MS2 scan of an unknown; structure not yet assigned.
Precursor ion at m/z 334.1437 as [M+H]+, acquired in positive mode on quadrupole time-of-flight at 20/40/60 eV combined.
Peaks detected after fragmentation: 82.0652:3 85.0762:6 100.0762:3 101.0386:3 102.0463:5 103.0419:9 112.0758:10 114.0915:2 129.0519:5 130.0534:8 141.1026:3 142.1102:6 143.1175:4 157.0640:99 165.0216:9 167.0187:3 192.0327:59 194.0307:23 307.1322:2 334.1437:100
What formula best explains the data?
C16H20ClN5O
Which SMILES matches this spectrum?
CN1CCOC2CN(Cc3ccc(Cl)cc3-n3cncn3)CC21
So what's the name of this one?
1-(2-{[(4aS,7aR)-4-methyl-octahydropyrrolo[3,4-b][1,4]oxazin-6-yl]methyl}-5-chlorophenyl)-1H-1,2,4-triazole
